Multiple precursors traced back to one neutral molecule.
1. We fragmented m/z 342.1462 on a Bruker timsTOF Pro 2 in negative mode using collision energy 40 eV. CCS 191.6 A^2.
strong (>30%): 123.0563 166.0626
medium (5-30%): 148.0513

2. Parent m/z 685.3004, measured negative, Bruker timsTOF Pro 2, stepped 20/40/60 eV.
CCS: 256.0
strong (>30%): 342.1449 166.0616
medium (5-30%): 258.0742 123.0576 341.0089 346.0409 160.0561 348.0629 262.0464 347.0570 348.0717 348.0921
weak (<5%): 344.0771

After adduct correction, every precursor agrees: 343.1535 from 342.1462 as [M-H]-, 343.1538 from 685.3004 as [2M-H]-.
{"formula": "C18H21N3O4", "fragments": "from the [2M-H]- precursor, 342.1449 C18H20N3O4-; 166.0616 C7H8N3O2-; 123.0576 C6H7N2O-", "smiles": "CCC(CNC(=O)c1c(C)c(C)n[nH]c1=O)(C(=O)O)c1ccccc1"}
